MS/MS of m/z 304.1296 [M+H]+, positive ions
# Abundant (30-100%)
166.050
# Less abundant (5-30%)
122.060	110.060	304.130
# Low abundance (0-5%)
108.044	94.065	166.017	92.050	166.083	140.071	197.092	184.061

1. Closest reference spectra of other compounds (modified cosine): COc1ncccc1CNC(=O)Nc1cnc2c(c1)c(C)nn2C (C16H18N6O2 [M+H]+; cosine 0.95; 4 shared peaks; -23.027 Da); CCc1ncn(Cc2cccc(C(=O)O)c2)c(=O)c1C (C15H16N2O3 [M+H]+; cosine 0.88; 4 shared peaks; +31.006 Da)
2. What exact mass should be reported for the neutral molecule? 303.1219
3. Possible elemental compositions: C15H17N3O4 (+1.4 ppm), C13H19F2N3OS (+2.1 ppm), C12H24ClF2NOS (-3.9 ppm), C13H22NO5P (-4.1 ppm); 19 CHNOPSFCl formulas within 5 ppm
4. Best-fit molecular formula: C15H17N3O4
5. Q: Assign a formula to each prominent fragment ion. 166.050 C8H8NO3+, 122.060 C7H8NO+, 110.060 C6H8NO+, 108.044 C6H6NO+
6. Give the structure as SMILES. COc1ccc(C(=O)NCc2cccnc2OC)c(OC)n1
7. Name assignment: 2,6-DIMETHOXY-N-[(2-METHOXYPYRIDIN-3-YL)METHYL]PYRIDINE-3-CARBOXAMIDE
8. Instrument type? Orbitrap ID-X
9. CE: NCE 30%
